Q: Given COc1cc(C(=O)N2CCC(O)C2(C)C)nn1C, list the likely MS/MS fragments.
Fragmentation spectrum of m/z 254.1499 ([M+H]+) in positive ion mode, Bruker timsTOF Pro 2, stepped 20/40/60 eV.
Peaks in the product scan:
139.0511[999][C6H7N2O2+] 168.0776[165][C7H10N3O2+] 124.0276[122][C5H4N2O2+] 236.1401[96][C12H18N3O2+] 254.1503[94][C12H20N3O3+] 156.0777[93][C6H10N3O2+] 81.0702[33][C6H9+] 96.0321[23][C4H4N2O+]
